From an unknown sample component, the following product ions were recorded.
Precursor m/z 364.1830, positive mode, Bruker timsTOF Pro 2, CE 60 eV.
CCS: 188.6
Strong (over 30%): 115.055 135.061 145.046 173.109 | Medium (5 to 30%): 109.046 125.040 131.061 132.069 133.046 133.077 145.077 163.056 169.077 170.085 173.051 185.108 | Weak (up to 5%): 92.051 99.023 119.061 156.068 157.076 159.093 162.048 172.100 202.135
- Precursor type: [M+H]+
- Precursor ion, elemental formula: C22H23FN3O+
- Formula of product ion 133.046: C9H6F+
- Which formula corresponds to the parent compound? C22H22FN3O
- How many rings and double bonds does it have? 13
- SMILES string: O=C(C1CC1c1ccc(F)cc1)N1CCCC(c2nc3ccccc3[nH]2)C1
